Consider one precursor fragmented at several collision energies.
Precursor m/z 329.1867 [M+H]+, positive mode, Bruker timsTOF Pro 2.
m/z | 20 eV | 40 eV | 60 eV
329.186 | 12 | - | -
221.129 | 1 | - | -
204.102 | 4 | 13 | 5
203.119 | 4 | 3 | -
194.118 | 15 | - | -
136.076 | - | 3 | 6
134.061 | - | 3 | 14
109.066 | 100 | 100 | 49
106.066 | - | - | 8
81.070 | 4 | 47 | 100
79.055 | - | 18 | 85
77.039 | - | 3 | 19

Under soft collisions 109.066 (C7H9O+) leads; under hard collisions 81.070 (C6H9+) leads.
Fragment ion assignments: 204.102 C12H14NO2+, 194.118 C11H16NO2+, 134.061 C8H8NO+, 109.066 C7H9O+, 81.070 C6H9+, 79.055 C6H7+, 77.039 C6H5+
Formula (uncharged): C19H24N2O3
Any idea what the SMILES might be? O=C(NCCCC(=O)N1CCOc2ccccc21)C1C2CCCC21
